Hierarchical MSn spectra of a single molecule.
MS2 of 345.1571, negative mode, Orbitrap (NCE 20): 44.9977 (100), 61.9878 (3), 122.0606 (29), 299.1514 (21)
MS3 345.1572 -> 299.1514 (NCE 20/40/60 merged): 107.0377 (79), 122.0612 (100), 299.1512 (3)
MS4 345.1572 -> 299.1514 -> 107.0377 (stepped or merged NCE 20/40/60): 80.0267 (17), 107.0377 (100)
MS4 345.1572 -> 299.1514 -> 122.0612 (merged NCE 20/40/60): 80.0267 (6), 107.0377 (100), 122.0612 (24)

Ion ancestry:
C17H21N4O4- -(CH2O2)-> C16H19N4O2- -(C10H14N3O)-> C6H5NO-
C17H21N4O4- -(CH2O2)-> C16H19N4O2- -(C9H11N3O)-> C7H8NO-
1. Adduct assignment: [M+HCOO]-
2. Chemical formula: C16H20N4O2
3. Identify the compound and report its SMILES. COc1cccc(NC(=O)NC2CCCc3nn(C)cc32)c1
